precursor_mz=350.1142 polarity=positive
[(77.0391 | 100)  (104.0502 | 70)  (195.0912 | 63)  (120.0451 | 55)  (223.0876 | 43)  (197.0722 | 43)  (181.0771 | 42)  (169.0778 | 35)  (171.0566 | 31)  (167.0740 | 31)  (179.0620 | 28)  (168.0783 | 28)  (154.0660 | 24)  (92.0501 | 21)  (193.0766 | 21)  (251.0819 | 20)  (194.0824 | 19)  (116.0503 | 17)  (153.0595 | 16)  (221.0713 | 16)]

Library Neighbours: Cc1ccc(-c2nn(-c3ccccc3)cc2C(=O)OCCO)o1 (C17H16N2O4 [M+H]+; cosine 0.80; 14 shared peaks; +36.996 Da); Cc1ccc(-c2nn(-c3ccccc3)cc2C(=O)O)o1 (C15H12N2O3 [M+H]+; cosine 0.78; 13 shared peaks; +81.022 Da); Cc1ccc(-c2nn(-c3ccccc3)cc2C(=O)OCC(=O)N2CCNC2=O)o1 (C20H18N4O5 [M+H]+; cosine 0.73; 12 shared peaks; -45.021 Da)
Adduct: [M+H]+
Formula: C19H15N3O4
Fragments: 223.0876 C14H11N2O+, 195.0912 C13H11N2+, 77.0391 C6H5+
Diagnostic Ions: 77.0391 = phenyl
Rdbe: 14
Smiles: Cc1ccc(-c2nn(-c3ccccc3)cc2C(=O)OCc2ccno2)o1
Instrument: Bruker timsTOF Pro 2
Collision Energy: 60 eV
Ccs: 186.7
